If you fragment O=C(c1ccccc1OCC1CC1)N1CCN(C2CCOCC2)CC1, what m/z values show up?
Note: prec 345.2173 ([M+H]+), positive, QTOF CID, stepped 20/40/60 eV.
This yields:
5-30% | 87.0927 [C4H11N2+]; 91.0554 [C7H7+]; 93.0346 [C6H5O+]; 99.0927 [C5H11N2+]; 133.0294 [C8H5O2+]; 147.0812 [C10H11O+]; 175.0762 [C11H11O2+]
>30% | 121.0295 [C7H5O2+]; 171.1501 [C9H19N2O+]; 291.1714 [C16H23N2O3+]; 345.2177 [C20H29N2O3+]
